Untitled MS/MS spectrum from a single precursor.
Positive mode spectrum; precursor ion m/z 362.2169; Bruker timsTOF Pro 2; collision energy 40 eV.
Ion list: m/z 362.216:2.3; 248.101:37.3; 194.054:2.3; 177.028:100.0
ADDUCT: [M+H]+
FORMULA: C16H26F3N5O
SMILES: CCN1CCN(CC(C)CNC(=O)c2cnn(CC(F)(F)F)c2)CC1
